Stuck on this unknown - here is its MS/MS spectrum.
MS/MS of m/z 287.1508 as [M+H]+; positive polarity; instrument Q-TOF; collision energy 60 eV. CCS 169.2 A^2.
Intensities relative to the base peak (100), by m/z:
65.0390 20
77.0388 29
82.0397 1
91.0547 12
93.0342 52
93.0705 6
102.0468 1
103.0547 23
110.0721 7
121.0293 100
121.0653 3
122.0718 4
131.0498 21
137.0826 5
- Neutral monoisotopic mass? 286.1430
- Can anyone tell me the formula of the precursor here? C15H19N4O2+
- Which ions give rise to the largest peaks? 131.0498 C9H7O+; 121.0293 C7H5O2+; 103.0547 C8H7+; 93.0342 C6H5O+; 77.0388 C6H5+
- What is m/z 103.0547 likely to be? C8H7+
- Loss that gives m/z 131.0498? C6H12N4O
- Key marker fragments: 77.0388 = phenyl
- What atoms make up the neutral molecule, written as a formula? C15H18N4O2
- Unsaturation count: 9
- Notes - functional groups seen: amide; benzene ring
- Assigned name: 2-ethoxy-N-({5H,6H,7H-pyrrolo[2,1-c][1,2,4]triazol-3-yl}methyl)benzamide
- Inferred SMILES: c1ccc(OCC)c(C(=O)NCc2nnc3n2CCC3)c1
